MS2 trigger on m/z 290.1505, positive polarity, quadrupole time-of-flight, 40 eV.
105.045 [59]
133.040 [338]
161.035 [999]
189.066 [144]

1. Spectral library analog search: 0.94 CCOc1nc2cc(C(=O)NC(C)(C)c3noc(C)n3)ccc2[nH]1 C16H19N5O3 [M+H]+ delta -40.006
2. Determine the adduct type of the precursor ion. [M+H]+
3. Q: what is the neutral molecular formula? C15H19N3O3
4. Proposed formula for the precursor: C15H20N3O3+
5. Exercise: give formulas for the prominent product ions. 189.066 C10H9N2O2+, 161.035 C8H5N2O2+, 133.040 C7H5N2O+, 105.045 C6H5N2+
6. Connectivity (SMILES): C1CCC(CNC(=O)c2ccc3nc(OCC)[nH]c3c2)O1
